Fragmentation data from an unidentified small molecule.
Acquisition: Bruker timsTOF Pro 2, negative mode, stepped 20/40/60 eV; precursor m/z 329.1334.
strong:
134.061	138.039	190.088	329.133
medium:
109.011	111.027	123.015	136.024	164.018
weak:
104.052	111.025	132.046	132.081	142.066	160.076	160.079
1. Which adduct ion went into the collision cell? [M-H]-
2. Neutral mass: 330.1402
3. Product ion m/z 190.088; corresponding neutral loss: C7H9NS
4. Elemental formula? C18H22N2O2S
5. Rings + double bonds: 9
6. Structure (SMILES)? O=C(NC(CCCO)c1ccccc1)N1CCc2sccc2C1
